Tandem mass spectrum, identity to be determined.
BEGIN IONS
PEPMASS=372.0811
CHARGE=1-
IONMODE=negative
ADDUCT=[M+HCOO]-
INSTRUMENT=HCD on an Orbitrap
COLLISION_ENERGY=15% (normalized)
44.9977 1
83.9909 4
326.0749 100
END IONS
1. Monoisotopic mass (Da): 327.0824
2. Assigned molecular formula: C12H17N5O2S2
3. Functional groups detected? amide, methoxy
4. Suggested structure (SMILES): COCCc1nsc(NC(C)CNC(=O)c2ccsn2)n1
